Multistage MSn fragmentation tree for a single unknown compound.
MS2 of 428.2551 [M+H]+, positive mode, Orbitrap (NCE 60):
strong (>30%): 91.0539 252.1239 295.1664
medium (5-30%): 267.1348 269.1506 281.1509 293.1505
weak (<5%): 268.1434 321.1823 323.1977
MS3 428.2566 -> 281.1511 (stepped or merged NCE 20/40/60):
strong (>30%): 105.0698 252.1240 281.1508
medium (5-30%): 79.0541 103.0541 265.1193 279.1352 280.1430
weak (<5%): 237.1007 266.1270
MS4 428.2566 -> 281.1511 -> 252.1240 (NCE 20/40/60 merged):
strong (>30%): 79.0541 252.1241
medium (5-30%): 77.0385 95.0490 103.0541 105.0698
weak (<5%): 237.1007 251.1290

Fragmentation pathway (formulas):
C25H30N7+ -(C10H13N)-> C15H17N6+ -(CH3N)-> C14H14N5+
- What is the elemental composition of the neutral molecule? C25H29N7
- Assigned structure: N(c1ccc(C)c(C)c1)c1nc(N2CCN(Cc3ccccc3)CC2)nc2c1cnn2C
- Assigned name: 6-(4-benzylpiperazin-1-yl)-N-(3,4-dimethylphenyl)-1-methyl-1H-pyrazolo[3,4-d]pyrimidin-4-amine
